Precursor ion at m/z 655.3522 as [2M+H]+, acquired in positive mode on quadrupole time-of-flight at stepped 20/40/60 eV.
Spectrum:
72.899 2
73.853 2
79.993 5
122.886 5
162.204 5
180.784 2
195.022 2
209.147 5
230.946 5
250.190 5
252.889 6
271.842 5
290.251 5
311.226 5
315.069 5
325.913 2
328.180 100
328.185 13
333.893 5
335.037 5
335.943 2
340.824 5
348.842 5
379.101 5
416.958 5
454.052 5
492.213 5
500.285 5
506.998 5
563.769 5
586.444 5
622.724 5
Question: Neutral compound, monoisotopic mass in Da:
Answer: 327.1729
Question: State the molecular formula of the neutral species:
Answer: C14H25N5O2S
Question: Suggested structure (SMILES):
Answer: CCNS(=O)(=O)C1CCN(c2nnc(C3CCC3)n2CC)C1
Question: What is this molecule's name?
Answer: 1-(5-cyclobutyl-4-ethyl-4H-1,2,4-triazol-3-yl)-N-ethylpyrrolidine-3-sulfonamide
